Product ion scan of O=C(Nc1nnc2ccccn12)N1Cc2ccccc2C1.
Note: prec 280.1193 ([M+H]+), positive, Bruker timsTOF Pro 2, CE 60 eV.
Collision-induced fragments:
masses <- c(93.0455, 91.0552, 161.0466, 117.0584, 118.0654, 146.0608, 119.0497, 128.0504, 105.0456, 77.0403, 101.0400, 92.0375, 120.0811, 89.0388, 78.0354)
heights <- c(999, 837, 714, 434, 275, 208, 163, 80, 78, 38, 30, 29, 28, 27, 24)
assignment <- c(NA, "C7H7+", "C7H5N4O+", "C8H7N+", "C8H8N+", "C9H8NO+", NA, "C9H6N+", NA, "C6H5+", "C8H5+", NA, "C8H10N+", "C7H5+", NA)
